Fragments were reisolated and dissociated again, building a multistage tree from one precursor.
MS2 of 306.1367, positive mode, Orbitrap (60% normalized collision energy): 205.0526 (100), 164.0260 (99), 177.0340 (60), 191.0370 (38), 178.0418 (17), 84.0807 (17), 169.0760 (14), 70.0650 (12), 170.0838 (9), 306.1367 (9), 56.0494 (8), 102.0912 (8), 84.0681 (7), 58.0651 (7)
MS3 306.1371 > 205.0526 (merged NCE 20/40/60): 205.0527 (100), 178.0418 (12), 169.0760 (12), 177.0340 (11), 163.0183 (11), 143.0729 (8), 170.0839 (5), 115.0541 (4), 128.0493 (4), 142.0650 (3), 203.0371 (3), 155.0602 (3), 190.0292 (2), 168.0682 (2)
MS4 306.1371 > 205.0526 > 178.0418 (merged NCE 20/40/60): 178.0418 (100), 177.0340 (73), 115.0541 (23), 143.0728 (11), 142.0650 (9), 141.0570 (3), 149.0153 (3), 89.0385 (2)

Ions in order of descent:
C16H21ClN3O+ -(C5H11NO)-> C11H10ClN2+ -(CHN)-> C10H9ClN+
Which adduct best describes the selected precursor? [M+H]+. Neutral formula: C16H20ClN3O. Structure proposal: OCCCN1CCN(c2ccnc3cc(Cl)ccc23)CC1.
